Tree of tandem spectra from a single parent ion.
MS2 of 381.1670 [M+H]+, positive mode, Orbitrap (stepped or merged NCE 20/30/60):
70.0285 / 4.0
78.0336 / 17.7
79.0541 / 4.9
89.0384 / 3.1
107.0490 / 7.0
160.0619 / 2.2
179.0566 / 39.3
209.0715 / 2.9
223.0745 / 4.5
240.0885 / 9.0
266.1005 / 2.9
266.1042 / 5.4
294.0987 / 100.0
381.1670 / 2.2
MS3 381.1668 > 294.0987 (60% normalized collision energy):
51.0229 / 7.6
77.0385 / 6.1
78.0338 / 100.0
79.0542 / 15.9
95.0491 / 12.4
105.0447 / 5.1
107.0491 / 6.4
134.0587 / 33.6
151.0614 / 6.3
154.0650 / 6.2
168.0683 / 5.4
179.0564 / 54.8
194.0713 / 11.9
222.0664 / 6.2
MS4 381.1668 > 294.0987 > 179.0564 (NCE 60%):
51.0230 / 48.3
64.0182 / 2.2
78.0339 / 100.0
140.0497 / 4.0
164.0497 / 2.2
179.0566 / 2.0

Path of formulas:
C19H21N6O3+ -(C4H9NO)-> C15H12N5O2+
- What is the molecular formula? C19H20N6O3
- Give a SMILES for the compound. Cn1nnc2c(C(=O)Nc3ccc(C)c(C(=O)N4CCOCC4)c3)ccnc21
